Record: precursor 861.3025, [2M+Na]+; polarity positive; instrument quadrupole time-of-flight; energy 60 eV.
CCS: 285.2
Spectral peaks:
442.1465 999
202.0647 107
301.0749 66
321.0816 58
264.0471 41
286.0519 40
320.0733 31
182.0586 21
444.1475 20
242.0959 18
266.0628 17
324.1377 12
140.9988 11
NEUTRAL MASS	419.1567
FORMULA	C22H26FNO4S
SMILES	CCc1ccc(OC(C)C(=O)N(Cc2ccccc2F)C2CCS(=O)(=O)C2)cc1
NAME	N-(1,1-dioxo-1lambda6-thiolan-3-yl)-2-(4-ethylphenoxy)-N-[(2-fluorophenyl)methyl]propanamide
